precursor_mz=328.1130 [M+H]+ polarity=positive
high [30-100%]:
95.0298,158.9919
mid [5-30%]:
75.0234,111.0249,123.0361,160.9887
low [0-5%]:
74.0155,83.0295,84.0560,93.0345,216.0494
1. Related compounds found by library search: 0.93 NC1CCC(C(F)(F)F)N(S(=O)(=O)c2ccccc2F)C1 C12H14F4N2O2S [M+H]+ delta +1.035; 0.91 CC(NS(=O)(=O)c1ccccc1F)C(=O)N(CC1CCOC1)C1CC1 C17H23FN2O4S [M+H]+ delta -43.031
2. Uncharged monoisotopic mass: 327.1053
3. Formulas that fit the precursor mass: C14H18FN3O3S (+1.3 ppm), C15H11F2N7 (+4.0 ppm), C11H22NO8P (-7.9 ppm), C8H18ClF4N5O2 (-8.5 ppm); 56 CHNOPSFCl formulas within 10 ppm
4. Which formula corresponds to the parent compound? C14H18FN3O3S
5. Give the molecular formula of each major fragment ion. 216.0494 C9H11FNO2S+, 158.9919 C6H4FO2S+, 95.0298 C6H4F+, 75.0234 C6H3+
6. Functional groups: sulfonamide; benzene ring; aryl fluoride
7. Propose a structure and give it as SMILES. CCCc1nc(CN(CC)S(=O)(=O)c2ccccc2F)no1
8. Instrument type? Bruker timsTOF Pro 2
9. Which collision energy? 40 eV
10. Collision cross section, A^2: 168.0
